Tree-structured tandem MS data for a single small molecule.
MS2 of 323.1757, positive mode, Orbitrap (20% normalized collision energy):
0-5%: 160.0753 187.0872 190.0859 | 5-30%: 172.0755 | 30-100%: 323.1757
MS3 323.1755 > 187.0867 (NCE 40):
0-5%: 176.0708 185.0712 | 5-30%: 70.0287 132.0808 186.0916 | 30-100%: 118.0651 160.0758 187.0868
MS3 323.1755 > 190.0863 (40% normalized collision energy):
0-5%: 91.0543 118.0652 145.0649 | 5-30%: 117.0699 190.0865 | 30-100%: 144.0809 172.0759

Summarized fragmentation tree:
C20H23N2O2+ -(C9H12O)-> C11H11N2O+
ADDUCT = [M+H]+
FORMULA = C20H22N2O2
SMILES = N(CCCOc1ccccc1)Cc1cc(=O)c2cc(C)ccc2[nH]1
